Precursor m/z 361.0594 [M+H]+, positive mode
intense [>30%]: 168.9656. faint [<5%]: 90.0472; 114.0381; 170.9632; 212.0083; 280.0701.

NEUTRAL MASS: 360.0507
FORMULA: C14H21BrN2O2S
SMILES: CC(N)C1CCCN(S(=O)(=O)Cc2ccc(Br)cc2)C1
INSTRUMENT: Bruker timsTOF Pro 2
COLLISION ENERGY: 40 eV
CCS: 176.6
